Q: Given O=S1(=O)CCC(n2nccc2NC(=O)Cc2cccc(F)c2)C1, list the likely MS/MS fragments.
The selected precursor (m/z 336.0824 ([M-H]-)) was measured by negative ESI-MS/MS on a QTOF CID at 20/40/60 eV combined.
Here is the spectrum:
82.0409 | 10 [C3H4N3-]; 108.0200 | 20 [C4H2N3O-]; 109.0452 | 5 [C7H6F-]; 115.0193 | 3 [C8H3O-]; 135.0252 | 90 [C8H4FO-]; 218.0736 | 100 [C11H9FN3O-].
Collision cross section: 184.2
